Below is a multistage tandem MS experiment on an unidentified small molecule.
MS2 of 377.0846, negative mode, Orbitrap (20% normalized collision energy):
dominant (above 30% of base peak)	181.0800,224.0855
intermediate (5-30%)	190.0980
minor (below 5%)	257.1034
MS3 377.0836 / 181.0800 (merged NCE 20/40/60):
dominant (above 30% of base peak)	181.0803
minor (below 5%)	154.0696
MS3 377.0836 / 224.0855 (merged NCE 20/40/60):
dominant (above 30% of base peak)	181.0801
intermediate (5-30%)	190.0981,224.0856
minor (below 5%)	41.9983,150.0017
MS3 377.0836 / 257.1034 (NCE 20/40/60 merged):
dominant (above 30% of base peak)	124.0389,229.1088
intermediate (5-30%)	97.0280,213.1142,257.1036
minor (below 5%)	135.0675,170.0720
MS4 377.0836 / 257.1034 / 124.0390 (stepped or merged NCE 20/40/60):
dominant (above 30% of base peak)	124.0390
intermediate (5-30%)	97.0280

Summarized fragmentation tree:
C17H18ClN4O2S-, minus C8H5ClN2O2 gives C9H13N2S-
C17H18ClN4O2S-, minus C7H4ClNO gives C10H14N3OS-
- Note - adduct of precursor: [M-H]-
- Predicted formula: C17H19ClN4O2S
- Suggested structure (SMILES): CCN1CCc2c(sc(NC(=O)Nc3ccc(Cl)cc3)c2C(N)=O)C1
- Structure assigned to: PROTO-1
